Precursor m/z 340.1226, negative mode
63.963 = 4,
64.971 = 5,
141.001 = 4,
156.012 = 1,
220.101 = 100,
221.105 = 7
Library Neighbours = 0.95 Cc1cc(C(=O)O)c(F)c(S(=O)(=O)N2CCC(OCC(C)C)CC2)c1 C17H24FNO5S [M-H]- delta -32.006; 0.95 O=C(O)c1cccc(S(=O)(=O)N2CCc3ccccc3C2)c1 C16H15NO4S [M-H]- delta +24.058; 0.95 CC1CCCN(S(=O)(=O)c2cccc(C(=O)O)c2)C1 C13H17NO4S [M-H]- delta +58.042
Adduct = [M-H]-
Candidate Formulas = C16H23NO5S (+0.5 ppm), C17H25ClNO2P (-3.7 ppm), C13H21F2NO7 (+3.7 ppm), C9H20FN7O4S (+5.1 ppm), C12H14F3N9 (-7.5 ppm); 52 CHNOPSFCl formulas within 10 ppm
Formula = C16H23NO5S
Fragments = 220.101 C9H18NO3S-; 141.001 C6H5O2S-; 64.971 HO2S-
Smiles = CCCOC1CCCN(S(=O)(=O)c2cccc(C(=O)O)c2)CC1
Instrument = Bruker timsTOF Pro 2
Collision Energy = 40 eV
Ccs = 177.2
